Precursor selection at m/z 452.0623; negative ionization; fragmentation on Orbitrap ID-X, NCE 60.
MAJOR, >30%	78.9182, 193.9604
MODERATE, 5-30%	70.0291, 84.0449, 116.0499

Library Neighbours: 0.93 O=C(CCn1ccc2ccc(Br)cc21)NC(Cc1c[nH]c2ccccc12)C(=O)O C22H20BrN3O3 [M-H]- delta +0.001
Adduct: [M-H]-
Formula: C22H20BrN3O3
Fragments: 193.9604 C8H5BrN-; 116.0499 C8H6N-; 84.0449 C4H6NO-; 78.9182 Br-
Diagnostic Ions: 78.9182 = bromide
Class: Carboxylic acids and derivatives
Groups: carboxylic acid; amide; benzene ring; indole; aryl bromide
Smiles: O=C(CCn1ccc2c(Br)cccc21)NC(Cc1c[nH]c2ccccc12)C(=O)O
